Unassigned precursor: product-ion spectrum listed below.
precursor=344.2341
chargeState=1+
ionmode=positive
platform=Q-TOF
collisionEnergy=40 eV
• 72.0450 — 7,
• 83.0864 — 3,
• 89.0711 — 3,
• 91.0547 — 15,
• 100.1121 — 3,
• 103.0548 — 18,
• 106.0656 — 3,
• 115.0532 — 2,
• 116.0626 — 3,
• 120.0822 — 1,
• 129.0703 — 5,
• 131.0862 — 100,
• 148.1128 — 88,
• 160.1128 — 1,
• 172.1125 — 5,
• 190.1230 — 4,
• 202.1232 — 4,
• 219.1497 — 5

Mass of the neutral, [M+H]+ basis: 344.2341 - 1.0073 = 343.2268 Da
Note: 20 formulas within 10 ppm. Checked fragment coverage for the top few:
C13H29N9S +0.5 ppm, 90%
C20H29N3O2 +2.5 ppm, 99%
C13H26FN9O +7.0 ppm, 94%
C25H29N -9.3 ppm, 90%
Since C20H29N3O2 explains more fragment intensity than any rival, it was chosen (+2.5 ppm, RDBE 8).
Subformula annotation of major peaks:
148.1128 C10H14N+, loss of C10H16N2O2
131.0862 C10H11+, loss of C10H19N3O2
103.0548 C8H7+, loss of C12H23N3O2
91.0547 C7H7+, loss of C13H23N3O2
72.0450 C3H6NO+, loss of C17H24N2O
Output: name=3-[(cyclohexylcarbamoyl)amino]-N-[(1-phenylcyclopropyl)methyl]propanamide; formula=C20H29N3O2; smiles=O=C(CCNC(=O)NC1CCCCC1)NCC1(c2ccccc2)CC1
